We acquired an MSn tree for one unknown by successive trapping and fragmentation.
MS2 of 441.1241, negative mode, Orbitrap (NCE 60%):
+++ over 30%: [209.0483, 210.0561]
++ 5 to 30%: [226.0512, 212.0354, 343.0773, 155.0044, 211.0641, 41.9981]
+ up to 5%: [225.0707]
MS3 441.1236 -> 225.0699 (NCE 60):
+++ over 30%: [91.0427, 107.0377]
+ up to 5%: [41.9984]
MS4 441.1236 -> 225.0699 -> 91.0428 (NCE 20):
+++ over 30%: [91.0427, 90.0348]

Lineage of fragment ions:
C21H21N4O5S- -(C11H8N2O3)-> C10H13N2O2S- -(C4H8NO2S)-> C6H5N-
1. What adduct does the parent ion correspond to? [M-H]-
2. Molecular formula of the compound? C21H22N4O5S
3. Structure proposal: Cc1nc(COc2ccc(C(=O)Nc3ccc(S(=O)(=O)N(C)C4CC4)cc3)cc2)no1
